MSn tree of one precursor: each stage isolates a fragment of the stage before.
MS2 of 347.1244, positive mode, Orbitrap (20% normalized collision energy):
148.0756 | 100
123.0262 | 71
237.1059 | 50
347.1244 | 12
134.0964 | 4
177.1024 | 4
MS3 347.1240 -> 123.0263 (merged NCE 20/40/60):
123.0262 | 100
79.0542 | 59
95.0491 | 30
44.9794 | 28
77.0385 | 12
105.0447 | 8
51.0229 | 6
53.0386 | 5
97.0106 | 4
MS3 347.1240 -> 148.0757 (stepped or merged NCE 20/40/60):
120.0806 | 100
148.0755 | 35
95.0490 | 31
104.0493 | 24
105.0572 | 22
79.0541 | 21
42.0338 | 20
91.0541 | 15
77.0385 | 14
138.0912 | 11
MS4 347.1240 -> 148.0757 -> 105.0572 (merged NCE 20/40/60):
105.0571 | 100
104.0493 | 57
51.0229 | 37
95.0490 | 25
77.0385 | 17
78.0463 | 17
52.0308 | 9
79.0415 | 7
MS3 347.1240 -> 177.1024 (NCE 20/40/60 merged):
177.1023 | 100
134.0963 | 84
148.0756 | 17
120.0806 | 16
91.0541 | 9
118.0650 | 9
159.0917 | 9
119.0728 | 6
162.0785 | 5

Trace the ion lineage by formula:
C18H23N2OS2+ -(C11H16N2OS)-> C7H7S+
C18H23N2OS2+ -(C9H13NS2)-> C9H10NO+ -(C2H3O)-> C7H7N+
C18H23N2OS2+ -(C8H10S2)-> C10H13N2O+
- In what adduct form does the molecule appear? [M+H]+
- Neutral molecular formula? C18H22N2OS2
- Compound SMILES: c1ccc(C2CCN(C(=O)c3cccc(N(C)C)c3)CCS2)s1
